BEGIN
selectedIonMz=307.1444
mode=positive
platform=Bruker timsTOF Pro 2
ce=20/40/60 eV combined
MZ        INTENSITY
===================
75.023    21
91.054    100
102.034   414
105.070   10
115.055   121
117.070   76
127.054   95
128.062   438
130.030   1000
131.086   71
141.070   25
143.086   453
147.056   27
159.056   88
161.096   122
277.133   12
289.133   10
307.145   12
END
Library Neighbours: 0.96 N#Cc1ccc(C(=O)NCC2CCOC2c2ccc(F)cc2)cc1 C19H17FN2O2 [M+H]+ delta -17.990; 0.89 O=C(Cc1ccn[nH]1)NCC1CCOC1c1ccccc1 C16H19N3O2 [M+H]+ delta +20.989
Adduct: [M+H]+
Neutral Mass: 306.1368
Formula: C19H18N2O2
Diagnostic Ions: 91.054 = benzyl/tropylium
Smiles: N#Cc1cccc(C(=O)NCC2CCOC2c2ccccc2)c1
